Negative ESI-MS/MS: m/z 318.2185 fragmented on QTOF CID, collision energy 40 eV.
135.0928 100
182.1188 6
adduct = [M-H]-
formula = C18H29N3O2
fragments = 182.1188 C10H16NO2-; 135.0928 C8H11N2-
groups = alcohol, urea, pyridine
smiles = Cc1cc(C)c(NC(=O)NC(C)(CO)C2CCCCC2)c(C)n1
